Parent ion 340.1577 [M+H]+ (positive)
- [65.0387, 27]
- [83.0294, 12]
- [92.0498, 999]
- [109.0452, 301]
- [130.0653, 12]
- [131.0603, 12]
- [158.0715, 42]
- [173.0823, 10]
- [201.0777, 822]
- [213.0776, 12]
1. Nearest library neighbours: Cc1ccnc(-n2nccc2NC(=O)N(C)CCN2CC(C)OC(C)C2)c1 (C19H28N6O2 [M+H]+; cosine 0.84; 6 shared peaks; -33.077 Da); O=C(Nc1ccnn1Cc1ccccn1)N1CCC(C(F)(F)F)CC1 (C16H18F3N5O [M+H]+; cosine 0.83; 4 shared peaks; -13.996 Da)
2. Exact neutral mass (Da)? 339.1495
3. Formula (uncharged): C18H18FN5O
4. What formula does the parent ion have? C18H19FN5O+
5. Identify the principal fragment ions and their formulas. 201.0777 C10H9N4O+, 158.0715 C9H8N3+, 109.0452 C7H6F+, 92.0498 C6H6N+
6. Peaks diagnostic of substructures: 109.0452 = fluorobenzyl
7. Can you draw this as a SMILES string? CN(Cc1ccc(F)cc1)C(=O)Nc1cnn(Cc2ccccn2)c1
8. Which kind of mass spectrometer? Bruker timsTOF Pro 2
9. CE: 40 eV
10. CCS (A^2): 183.0
